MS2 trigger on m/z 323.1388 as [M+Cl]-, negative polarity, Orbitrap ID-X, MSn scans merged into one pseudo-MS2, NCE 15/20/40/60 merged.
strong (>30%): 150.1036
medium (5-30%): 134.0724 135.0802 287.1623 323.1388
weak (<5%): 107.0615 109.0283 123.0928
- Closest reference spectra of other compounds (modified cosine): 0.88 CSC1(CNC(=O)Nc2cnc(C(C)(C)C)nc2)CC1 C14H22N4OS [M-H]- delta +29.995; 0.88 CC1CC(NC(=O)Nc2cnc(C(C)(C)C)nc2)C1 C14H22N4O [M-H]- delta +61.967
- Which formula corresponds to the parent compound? C14H20N6O
- Detected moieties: urea, pyrazole, pyrimidine
- Which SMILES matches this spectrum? Cn1cc(CNC(=O)Nc2cnc(C(C)(C)C)nc2)cn1
